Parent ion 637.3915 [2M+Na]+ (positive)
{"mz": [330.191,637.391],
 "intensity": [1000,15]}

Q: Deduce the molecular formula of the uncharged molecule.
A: C15H25N5O2
Q: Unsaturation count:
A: 6
Q: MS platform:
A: Bruker timsTOF Pro 2
Q: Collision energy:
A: stepped 20/40/60 eV
Q: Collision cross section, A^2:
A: 261.9
